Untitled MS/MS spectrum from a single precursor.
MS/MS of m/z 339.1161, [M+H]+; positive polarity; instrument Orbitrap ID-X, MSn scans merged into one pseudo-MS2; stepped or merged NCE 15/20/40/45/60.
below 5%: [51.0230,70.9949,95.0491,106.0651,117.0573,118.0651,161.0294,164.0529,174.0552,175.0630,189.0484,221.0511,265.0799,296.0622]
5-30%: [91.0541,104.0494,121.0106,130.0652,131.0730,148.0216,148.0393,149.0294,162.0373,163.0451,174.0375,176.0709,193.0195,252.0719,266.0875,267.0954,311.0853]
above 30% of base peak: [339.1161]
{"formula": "C19H18N2O2S", "smiles": "CCOC(=O)c1ccc(N(C)c2csc(-c3ccccc3)n2)cc1", "name": "Neuropathiazol"}
